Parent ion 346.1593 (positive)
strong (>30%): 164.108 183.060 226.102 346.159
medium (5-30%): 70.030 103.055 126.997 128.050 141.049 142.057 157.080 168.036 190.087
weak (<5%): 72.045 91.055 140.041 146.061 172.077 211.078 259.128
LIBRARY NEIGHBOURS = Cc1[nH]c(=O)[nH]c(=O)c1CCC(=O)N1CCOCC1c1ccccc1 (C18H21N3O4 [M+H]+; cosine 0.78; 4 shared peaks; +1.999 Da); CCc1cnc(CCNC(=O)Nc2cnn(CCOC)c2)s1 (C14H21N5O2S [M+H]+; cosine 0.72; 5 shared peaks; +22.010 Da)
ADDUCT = [M+H]+
FORMULA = C18H23N3O2S
PRECURSOR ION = C18H24N3O2S+
FRAGMENTS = 226.102 C10H16N3OS+, 190.087 C11H12NO2+, 183.060 C8H11N2OS+, 168.036 C7H8N2OS+, 164.108 C10H14NO+, 157.080 C7H13N2S+, 142.057 C6H10N2S+, 128.050 C9H6N+
SMILES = CC(C)(C)c1cnc(NC(=O)N2CCOCC2c2ccccc2)s1
INSTRUMENT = Bruker timsTOF Pro 2
COLLISION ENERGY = 20/40/60 eV combined
CCS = 182.7
